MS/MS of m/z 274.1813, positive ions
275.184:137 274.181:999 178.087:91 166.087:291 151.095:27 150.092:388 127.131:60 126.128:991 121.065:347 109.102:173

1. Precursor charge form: [M+H-H2O]+
2. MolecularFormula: C17H25NO3
3. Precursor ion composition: C17H24NO2+
4. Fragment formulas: 178.087 C10H12NO2+, 166.087 C9H12NO2+, 150.092 C9H12NO+, 126.128 C8H16N+, 121.065 C8H9O+, 109.102 C8H13+
5. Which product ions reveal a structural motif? 121.065 = methoxybenzyl
6. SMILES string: COc1ccc(CC(=O)NCC2(O)CCCCCC2)cc1
7. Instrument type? Bruker timsTOF Pro 2
8. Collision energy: 20 eV
